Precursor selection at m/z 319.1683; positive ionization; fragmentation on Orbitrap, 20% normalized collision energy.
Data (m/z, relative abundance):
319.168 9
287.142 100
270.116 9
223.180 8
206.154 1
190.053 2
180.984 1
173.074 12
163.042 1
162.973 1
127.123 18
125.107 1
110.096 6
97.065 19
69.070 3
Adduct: [M+H]+
Neutral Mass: 318.1613
Precursor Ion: C14H27N2O4S+
Fragments: 287.142 C13H23N2O3S+, 127.123 C7H15N2+, 97.065 C6H9O+
Neutral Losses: CH4O (methanol) to 287.142
Formula: C14H26N2O4S
Rdbe: 3
Groups: methoxy, primary amine, sulfonamide, pyrrolidine
Smiles: C1CC(CS(=O)(=O)N2CC3CCCC3(N)C2)(OC)CCO1
